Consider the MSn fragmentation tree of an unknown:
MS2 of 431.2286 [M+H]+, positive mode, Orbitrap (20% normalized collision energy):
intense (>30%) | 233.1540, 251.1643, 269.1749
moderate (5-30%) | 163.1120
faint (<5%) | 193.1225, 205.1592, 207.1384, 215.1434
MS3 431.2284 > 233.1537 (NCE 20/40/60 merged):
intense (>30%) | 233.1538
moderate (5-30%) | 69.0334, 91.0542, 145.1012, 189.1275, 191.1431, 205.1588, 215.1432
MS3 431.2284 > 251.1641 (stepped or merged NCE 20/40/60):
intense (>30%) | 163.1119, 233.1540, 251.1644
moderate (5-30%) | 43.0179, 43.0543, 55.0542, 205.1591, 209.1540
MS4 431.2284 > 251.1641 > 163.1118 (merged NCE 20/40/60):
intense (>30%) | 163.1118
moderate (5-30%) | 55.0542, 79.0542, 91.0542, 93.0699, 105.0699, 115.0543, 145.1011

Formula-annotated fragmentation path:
C21H35O9+ -(C6H14O7)-> C15H21O2+
C21H35O9+ -(C6H12O6)-> C15H23O3+ -(C4H8O2)-> C11H15O+
1. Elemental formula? C21H34O9
2. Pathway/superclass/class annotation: Terpenoids > Sesquiterpenoids
3. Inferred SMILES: C1(C)CC(OC2OC(CO)C(O)C(O)C2O)C(O)(C(C)(C)O)CC2=C(C)C(=O)CC21
4. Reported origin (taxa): Gardenia jasminoides
